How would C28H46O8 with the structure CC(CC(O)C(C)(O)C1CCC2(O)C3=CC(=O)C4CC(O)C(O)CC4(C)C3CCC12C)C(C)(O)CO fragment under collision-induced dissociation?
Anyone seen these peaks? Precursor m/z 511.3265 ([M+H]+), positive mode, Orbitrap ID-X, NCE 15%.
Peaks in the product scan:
strong (>30%): 371.222 [C23H31O4+] 399.254 [C25H35O4+] 457.295 [C28H41O5+] 475.306 [C28H43O6+]
medium (5-30%): 129.090 209.154 [C13H21O2+] 249.149 [C15H21O3+] 303.196 [C19H27O3+] 347.222 [C21H31O4+] 373.238 [C23H33O4+] 439.285 [C28H39O4+] 511.328 [C28H47O8+]
